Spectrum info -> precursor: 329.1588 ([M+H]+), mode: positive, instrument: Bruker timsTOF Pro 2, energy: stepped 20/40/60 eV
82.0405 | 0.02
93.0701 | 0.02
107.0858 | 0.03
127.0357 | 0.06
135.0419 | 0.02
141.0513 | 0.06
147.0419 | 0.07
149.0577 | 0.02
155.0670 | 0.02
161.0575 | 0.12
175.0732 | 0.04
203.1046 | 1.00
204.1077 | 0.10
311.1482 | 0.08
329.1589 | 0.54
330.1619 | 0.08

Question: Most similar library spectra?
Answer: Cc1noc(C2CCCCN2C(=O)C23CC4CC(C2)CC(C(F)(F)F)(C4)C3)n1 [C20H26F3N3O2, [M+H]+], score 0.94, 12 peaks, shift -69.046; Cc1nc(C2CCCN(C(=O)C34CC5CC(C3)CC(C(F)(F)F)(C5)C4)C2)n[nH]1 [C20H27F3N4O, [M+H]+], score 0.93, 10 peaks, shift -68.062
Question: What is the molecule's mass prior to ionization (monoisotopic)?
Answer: 328.1511
Question: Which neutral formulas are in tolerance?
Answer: C15H19F3N4O (+1.3 ppm), C14H24ClF3N2O (-4.3 ppm), C14H29FO3S2 (-8.2 ppm); 47 CHNOPSFCl formulas within 10 ppm
Question: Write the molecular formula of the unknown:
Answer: C15H19F3N4O
Question: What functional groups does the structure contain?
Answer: amide; trifluoromethyl
Question: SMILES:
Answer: O=C(NCc1nnc[nH]1)C12CC3CC(C1)CC(C(F)(F)F)(C3)C2
